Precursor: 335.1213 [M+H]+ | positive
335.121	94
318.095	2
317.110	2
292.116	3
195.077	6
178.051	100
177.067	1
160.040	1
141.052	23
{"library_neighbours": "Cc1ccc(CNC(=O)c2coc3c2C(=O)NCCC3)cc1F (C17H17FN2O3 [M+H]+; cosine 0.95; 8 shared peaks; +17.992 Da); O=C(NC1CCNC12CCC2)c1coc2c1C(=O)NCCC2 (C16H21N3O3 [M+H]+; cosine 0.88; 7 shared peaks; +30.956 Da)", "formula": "C17H16F2N2O3", "smiles": "Cc1cc(F)c(CNC(=O)c2coc3c2C(=O)NCCC3)c(F)c1", "name": "N-[(2,6-difluoro-4-methylphenyl)methyl]-4-oxo-4H,5H,6H,7H,8H-furo[3,2-c]azepine-3-carboxamide", "instrument": "Bruker timsTOF Pro 2", "collision_energy": "20 eV", "ccs": "176.6"}
